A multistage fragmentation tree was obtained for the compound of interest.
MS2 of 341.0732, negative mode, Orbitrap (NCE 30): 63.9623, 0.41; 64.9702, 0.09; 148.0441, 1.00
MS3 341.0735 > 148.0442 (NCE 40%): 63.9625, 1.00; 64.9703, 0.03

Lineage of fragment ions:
C15H18ClN2O3S- -(C10H8ClNO)-> C5H10NO2S-
ADDUCT: [M-H]-
FORMULA: C15H19ClN2O3S
SMILES: O=C(NC1CCc2c(Cl)cccc21)N1CCCS(=O)(=O)CC1
